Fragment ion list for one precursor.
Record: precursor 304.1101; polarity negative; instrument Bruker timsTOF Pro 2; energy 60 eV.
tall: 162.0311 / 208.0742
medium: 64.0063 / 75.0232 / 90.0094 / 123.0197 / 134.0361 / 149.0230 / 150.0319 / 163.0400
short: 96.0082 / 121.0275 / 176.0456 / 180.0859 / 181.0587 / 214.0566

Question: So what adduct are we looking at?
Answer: [M-H]-
Question: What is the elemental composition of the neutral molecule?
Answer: C15H16FN3O3
Question: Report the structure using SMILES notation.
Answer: Fc1cccc(C2NC(=O)NC3=C2C(=O)N(CCCO)C3)c1
